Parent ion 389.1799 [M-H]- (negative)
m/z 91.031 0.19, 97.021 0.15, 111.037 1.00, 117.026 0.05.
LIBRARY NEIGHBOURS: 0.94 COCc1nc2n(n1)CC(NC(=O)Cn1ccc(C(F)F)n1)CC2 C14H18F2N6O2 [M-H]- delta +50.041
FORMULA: C20H24F2N4O2
GROUPS: amide; benzene ring; piperidine; pyrazole
SMILES: O=C(Cn1ccc(C(F)F)n1)NC1CCN(C(=O)CCc2ccccc2)CC1
INSTRUMENT: Bruker timsTOF Pro 2
COLLISION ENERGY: 60 eV
CCS: 204.8
